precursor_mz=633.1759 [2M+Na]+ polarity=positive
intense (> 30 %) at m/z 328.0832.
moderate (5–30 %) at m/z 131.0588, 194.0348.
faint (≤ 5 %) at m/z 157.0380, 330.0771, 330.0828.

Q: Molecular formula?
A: C15H16ClN3O2
Q: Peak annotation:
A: 131.0588 C6H8N2Na+
Q: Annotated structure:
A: COc1cccc(Cl)c1CNC(=O)NCc1ccccn1
Q: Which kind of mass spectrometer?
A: Bruker timsTOF Pro 2
Q: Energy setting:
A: 40 eV
Q: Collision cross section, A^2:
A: 240.8
